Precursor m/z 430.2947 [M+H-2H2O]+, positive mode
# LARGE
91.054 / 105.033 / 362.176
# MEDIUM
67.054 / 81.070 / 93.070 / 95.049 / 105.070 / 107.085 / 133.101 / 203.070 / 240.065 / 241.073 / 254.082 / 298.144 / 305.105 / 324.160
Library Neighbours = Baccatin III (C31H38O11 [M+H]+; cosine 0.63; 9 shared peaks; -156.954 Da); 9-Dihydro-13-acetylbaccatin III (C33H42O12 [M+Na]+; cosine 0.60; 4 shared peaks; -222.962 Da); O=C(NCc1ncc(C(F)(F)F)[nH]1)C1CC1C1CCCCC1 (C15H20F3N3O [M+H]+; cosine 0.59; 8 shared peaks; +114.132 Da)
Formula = C26H43NO6
Fragments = 105.070 C8H9+, 93.070 C7H9+, 91.054 C7H7+
Smiles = CC(CCC(=O)NCC(=O)O)C1CCC2C3C(O)CC4CC(O)CCC4(C)C3CC(O)C12C
Name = Glycocholic acid
Main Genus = Homo
Instrument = Orbitrap ID-X
Collision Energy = NCE 60%
